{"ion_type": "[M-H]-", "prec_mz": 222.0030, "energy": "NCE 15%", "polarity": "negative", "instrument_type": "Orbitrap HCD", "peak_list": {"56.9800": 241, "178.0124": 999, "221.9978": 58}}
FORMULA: C10H6FNO2S
PRECURSOR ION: C10H5FNO2S-
SMILES: c1nc(-c2ccccc2F)sc1C(=O)O
